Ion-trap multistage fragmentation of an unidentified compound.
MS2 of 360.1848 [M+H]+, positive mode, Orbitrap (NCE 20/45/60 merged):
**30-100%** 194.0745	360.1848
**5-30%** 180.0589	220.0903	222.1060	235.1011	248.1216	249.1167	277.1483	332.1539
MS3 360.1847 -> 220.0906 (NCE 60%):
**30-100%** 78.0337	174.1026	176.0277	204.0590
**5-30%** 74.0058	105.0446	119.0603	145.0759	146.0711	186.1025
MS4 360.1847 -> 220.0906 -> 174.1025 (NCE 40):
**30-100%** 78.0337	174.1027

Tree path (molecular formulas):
C18H26N5OS+ -(C7H12N2O)-> C11H14N3S+ -(CH2S)-> C10H12N3+
FORMULA	C18H25N5OS
NAME	4-cyclobutyl-6-{4-[(5-methyl-1,2-oxazol-3-yl)methyl]piperazin-1-yl}-2-(methylsulfanyl)pyrimidine
SMILES	CSc1nc(C2CCC2)cc(N2CCN(Cc3cc(C)on3)CC2)n1
